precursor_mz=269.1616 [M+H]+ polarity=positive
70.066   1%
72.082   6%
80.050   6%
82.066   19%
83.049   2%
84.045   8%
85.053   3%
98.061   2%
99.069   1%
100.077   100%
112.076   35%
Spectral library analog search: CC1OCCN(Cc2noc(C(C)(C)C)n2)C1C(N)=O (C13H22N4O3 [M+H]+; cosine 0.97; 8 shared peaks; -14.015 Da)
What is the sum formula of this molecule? C12H20N4O3
Elemental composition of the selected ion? C12H21N4O3+
What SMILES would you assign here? CCCc1nc(CN2CCOC(C)C2C(N)=O)no1
What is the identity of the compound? (2R,3S)-2-methyl-4-[(5-propyl-1,2,4-oxadiazol-3-yl)methyl]morpholine-3-carboxamide
Which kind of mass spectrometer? Bruker timsTOF Pro 2
Energy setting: 60 eV
Collision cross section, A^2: 162.2
